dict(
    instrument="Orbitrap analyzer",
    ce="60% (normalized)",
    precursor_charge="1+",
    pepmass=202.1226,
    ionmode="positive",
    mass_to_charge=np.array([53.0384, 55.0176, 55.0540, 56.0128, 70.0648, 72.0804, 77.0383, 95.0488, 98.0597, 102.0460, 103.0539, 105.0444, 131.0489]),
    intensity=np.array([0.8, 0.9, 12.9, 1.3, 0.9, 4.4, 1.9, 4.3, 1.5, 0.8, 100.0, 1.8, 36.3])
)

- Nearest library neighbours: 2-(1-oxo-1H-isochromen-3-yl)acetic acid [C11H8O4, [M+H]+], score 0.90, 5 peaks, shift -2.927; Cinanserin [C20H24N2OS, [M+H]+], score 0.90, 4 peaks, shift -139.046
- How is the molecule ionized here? [M+H]+
- State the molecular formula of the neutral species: C13H15NO
- Product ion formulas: 131.0489 C9H7O+, 103.0539 C8H7+, 95.0488 C6H7O+, 72.0804 C4H10N+, 55.0540 C4H7+
- Biosynthetic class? Alkaloids; Lysine alkaloids; Piperidine alkaloids
- Propose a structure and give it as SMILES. O=C(C=Cc1ccccc1)N1CCCC1
- Compound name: 1-Cinnamoylpyrrolidine
- In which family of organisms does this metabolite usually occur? Piperaceae
